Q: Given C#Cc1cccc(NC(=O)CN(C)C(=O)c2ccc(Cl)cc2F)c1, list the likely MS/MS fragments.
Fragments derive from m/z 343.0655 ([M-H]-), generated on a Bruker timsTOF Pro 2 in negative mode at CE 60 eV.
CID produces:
108.9851 100
116.0506 81
128.9915 65
142.0297 4
144.0440 4
198.0419 2
